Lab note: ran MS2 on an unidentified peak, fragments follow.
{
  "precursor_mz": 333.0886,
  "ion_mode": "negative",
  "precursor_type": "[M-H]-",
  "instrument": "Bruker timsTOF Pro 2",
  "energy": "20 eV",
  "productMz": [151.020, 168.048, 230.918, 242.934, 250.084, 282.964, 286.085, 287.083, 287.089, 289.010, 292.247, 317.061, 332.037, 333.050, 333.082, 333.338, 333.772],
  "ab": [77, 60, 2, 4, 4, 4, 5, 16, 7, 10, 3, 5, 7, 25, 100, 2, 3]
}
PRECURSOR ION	C14H13F4N2O3-
FORMULA	C14H14F4N2O3
GROUPS	amide; benzene ring; pyrrolidine; trifluoromethyl; aryl fluoride
SMILES	NC(=O)C1CN(C(=O)COc2ccc(F)cc2)CC1C(F)(F)F
